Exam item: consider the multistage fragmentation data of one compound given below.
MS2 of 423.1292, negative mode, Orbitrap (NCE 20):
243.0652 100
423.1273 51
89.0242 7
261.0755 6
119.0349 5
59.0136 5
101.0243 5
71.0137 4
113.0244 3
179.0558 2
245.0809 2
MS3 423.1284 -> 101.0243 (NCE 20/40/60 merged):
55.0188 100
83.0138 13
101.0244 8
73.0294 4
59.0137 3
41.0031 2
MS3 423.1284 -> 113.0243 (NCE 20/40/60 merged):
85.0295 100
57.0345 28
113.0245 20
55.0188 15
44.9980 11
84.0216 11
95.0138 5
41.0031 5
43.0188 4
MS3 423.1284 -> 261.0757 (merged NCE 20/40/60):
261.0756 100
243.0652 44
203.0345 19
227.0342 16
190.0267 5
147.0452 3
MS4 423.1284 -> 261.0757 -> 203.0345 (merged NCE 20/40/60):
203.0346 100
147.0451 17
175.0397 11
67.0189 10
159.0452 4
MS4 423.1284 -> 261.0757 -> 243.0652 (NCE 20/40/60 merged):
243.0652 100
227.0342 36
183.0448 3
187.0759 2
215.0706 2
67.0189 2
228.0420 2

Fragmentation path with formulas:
C20H23O10- -(C16H18O7)-> C4H5O3-
C20H23O10- -(C15H18O7)-> C5H5O3-
C20H23O10- -(C6H10O5)-> C14H13O5- -(C3H6O)-> C11H7O4-
C20H23O10- -(C6H10O5)-> C14H13O5- -(H2O)-> C14H11O4-
1. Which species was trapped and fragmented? [M-H]-
2. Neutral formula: C20H24O10
3. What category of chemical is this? Furanocoumarins
4. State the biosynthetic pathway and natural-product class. Shikimates and Phenylpropanoids / Coumarins / Furocoumarins
5. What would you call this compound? Isorutarin
6. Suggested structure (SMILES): CC(C)(OC1OC(CO)C(O)C(O)C1O)C1Cc2cc3ccc(=O)oc3c(O)c2O1
